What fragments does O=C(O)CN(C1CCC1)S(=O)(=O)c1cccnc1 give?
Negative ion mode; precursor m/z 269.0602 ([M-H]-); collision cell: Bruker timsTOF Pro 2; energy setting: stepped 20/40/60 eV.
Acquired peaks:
HIGH (>30%): 78.034 [C5H4N-],141.997 [C5H4NO2S-]. MID (5-30%): 183.023 [C7H7N2O2S-],211.054 [C9H11N2O2S-],269.060 [C11H13N2O4S-].
Ion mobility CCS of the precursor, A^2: 167.6
